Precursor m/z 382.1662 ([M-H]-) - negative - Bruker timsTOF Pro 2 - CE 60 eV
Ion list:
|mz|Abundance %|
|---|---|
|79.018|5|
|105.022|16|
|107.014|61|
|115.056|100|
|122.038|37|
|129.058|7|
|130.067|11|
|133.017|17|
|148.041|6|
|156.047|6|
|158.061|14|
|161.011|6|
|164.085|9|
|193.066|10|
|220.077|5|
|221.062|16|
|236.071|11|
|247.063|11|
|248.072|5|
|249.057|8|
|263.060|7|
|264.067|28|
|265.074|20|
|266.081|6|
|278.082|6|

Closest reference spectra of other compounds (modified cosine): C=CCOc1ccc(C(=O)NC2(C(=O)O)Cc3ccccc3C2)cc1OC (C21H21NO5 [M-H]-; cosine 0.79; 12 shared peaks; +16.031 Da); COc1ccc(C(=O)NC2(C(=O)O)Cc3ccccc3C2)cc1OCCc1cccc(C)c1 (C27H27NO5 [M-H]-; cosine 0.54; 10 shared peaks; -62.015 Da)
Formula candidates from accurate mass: C22H25NO5 (+0.5 ppm), C15H23ClFN9 (-3.7 ppm), C13H30N5O4PS (-5.6 ppm), C20H24F3NO3 (+6.9 ppm), C18H21N7O3 (+7.5 ppm); 70 CHNOPSFCl formulas within 10 ppm
Q: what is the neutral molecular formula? C22H25NO5
Which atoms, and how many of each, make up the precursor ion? C22H24NO5-
Determine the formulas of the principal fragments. 265.074 C16H11NO3-, 264.067 C16H10NO3-, 247.063 C13H11O5-, 164.085 C10H12O2-, 158.061 C10H8NO-, 130.067 C9H8N-, 122.038 C7H6O2-, 115.056 C9H7-
Moieties: carboxylic acid, amide, methoxy, benzene ring
Give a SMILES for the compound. COc1cc(C(=O)NC2(C(=O)O)Cc3ccccc3C2)ccc1OCC(C)C
